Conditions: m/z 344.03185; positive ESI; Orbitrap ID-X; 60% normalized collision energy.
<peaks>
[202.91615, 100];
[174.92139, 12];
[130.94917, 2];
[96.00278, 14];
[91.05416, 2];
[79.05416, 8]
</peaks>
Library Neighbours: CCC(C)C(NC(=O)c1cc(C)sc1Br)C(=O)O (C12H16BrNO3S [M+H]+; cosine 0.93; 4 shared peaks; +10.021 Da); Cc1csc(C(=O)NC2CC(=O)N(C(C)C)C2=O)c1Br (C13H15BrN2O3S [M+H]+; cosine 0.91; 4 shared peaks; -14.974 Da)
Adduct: [M+H]+
Formula: C14H18BrNO2S
Smiles: Cc1cc(C(=O)N2CCC3(CO)CCCC23)c(Br)s1
